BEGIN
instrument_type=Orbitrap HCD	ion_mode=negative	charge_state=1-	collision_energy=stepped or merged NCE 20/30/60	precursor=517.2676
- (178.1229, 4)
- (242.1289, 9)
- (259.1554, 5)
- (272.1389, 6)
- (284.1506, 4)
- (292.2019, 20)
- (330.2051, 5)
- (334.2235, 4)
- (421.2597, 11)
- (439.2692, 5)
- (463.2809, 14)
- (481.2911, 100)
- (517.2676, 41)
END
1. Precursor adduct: [M+Cl]-
2. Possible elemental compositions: C25H42N2O7 (-2.1 ppm), C25H48ClFO3S (-3.1 ppm), C29H42N2O2S (+3.1 ppm), C26H46ClF3S (+4.4 ppm), C26H38N6O3 (-4.9 ppm); 49 CHNOPSFCl formulas within 5 ppm
3. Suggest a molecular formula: C26H38N6O3
4. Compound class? Organic acids and derivatives > Carboxylic acids and derivatives > Amino acids, peptides, and analogues
5. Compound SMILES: C12(C(=O)NC(CCCN=C(N)N)C(=O)NC(Cc3ccccc3)C(N)=O)CC3CC(CC(C3)C1)C2
